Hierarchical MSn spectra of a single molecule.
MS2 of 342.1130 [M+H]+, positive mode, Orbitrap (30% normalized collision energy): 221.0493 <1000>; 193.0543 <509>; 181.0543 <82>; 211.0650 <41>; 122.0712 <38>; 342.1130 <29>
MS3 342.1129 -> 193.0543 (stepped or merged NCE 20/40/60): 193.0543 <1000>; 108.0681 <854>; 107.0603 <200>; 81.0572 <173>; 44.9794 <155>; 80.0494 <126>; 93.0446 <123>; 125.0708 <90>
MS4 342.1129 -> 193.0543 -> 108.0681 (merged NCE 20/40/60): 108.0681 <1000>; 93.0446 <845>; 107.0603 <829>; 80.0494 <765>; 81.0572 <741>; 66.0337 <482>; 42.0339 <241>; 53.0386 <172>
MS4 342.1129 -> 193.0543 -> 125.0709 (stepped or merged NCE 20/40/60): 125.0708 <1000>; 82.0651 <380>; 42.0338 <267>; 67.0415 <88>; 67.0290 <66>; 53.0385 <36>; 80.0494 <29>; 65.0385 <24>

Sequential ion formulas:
C15H16N7OS+ -(C7H7N3O)-> C8H9N4S+
Q: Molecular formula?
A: C15H15N7OS
Q: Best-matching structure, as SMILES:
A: Cc1cc(C)n2nc(SCC(=O)NN=Cc3cccnc3)nc2n1
